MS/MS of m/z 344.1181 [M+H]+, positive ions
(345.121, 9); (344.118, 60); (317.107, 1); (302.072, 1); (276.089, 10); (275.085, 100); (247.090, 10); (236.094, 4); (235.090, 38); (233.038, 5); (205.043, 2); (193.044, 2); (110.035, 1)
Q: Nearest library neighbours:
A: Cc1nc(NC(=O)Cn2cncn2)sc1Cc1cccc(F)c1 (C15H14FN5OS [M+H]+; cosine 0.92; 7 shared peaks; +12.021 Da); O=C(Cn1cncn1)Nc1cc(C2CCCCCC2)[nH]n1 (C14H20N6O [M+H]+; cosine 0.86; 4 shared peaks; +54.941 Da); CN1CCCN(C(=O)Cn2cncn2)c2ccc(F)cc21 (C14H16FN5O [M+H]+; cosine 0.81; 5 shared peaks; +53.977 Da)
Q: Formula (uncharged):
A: C16H17N5O2S
Q: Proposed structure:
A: CC(C)Oc1ccc(-c2csc(NC(=O)Cn3cncn3)n2)cc1
Q: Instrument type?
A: Bruker timsTOF Pro 2
Q: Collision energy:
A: 20 eV
Q: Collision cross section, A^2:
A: 195.4
